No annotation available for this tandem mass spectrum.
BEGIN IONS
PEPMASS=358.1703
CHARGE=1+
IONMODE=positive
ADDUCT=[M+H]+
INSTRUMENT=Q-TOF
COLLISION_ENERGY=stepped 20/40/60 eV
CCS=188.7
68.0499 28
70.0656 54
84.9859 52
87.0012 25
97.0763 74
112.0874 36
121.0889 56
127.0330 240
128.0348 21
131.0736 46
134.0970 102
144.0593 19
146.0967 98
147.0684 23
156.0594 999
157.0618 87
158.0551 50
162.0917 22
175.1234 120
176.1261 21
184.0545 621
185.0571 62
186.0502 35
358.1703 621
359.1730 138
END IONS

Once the [M+H]+ adduct is accounted for, M = 358.1703 - 1.0073 = 357.1630 Da.
Elemental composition C18H23N5OS (+1.9 ppm, RDBE 10), picked from 52 formulas within 10 ppm.
What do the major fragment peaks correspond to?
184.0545 C7H10N3OS+, loss of C11H14N2
175.1234 C11H15N2+, loss of C7H9N3OS
156.0594 C6H10N3S+, loss of C12H14N2O
134.0970 C9H12N+, loss of C9H12N4OS
127.0330 C5H7N2S+, loss of C13H17N3O
Identified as CCCc1nnc(SCC(=O)N(CCC#N)c2cc(C)cc(C)c2)[nH]1 (molecular formula C18H23N5OS).
